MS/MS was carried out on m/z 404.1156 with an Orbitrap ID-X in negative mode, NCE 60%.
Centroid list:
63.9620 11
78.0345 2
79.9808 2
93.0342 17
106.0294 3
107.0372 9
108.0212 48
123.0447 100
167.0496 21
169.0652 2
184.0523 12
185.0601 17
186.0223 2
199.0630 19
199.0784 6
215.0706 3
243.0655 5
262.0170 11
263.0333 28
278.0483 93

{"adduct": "[M-H]-", "precursor_ion": "C20H22NO6S-", "fragments": "278.0483 C13H12NO4S-; 185.0601 C12H9O2-; 184.0523 C12H8O2-; 167.0496 C12H7O-; 123.0447 C7H7O2-; 108.0212 C6H4O2-; 93.0342 C6H5O-; 63.9620 O2S-", "formula": "C20H23NO6S", "groups": "carboxylic acid, methoxy, sulfonamide, benzene ring", "smiles": "COc1ccccc1Oc1ccc(S(=O)(=O)NC2(C(=O)O)CCCCC2)cc1"}
